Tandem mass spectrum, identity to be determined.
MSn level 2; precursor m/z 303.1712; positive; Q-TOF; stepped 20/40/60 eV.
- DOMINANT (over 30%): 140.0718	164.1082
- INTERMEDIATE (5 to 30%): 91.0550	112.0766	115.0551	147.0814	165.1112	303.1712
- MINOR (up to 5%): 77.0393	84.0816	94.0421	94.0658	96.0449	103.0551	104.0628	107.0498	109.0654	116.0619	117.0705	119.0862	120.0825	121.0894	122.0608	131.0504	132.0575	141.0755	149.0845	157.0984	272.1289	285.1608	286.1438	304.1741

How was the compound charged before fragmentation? [M+H]+
How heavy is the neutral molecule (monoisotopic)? 302.1630
Q: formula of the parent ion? C17H23N2O3+
Write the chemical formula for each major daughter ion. 164.1082 C10H14NO+; 140.0718 C7H10NO2+; 91.0550 C7H7+
Identify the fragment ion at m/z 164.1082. C10H14NO+
If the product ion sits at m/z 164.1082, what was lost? C7H9NO2
Fingerprint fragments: 84.0816 = tetrahydropyridinium (piperidine type)
Anyone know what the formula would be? C17H22N2O3
Sum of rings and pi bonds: 8
Predicted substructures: amide; lactam; methoxy; benzene ring
Putative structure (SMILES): COc1cccc(C2(NC(=O)C3CCN(C)C(=O)C3)CC2)c1
